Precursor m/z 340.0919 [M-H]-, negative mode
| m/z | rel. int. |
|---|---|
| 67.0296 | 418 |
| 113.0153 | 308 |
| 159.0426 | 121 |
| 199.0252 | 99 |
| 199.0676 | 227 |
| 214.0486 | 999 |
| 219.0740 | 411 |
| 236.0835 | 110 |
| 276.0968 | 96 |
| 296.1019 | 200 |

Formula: C15H14F3N3O3
Rdbe: 9
Smiles: CN(Cc1ccccc1C(F)(F)F)C(=O)Cn1cc(C(=O)O)cn1
Instrument: Orbitrap ID-X
Collision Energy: 30% (normalized)
